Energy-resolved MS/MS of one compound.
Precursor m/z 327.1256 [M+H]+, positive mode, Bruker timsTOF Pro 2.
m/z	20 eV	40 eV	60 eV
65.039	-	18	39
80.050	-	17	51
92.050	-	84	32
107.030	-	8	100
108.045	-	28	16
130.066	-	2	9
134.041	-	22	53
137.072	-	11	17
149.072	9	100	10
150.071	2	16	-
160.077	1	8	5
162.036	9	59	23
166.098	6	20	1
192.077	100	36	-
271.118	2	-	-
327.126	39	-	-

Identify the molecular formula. C17H15FN4O2
Q: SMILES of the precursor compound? Cn1cnc2c(c1=O)CCN(C(=O)c1cc3c(F)cccc3[nH]1)C2
